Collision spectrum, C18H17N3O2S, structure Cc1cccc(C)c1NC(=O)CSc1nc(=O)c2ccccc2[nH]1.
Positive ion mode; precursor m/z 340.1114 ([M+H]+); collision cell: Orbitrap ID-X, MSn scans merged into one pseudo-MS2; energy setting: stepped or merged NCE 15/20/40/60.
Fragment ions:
51.0229,255  77.0385,242  95.0491,128  104.0494,97  105.0334,143  105.0446,45  122.0964,41  132.0443,999  150.0550,92  191.0274,186  219.0224,669  340.1112,94
